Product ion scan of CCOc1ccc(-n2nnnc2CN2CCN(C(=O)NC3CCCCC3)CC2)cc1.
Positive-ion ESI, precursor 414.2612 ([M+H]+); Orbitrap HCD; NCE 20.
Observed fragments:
Major (over 30%) at m/z 99.0912, 289.1771.
Moderate (5 to 30%) at m/z 224.1754.
Minor (up to 5%) at m/z 175.0862.
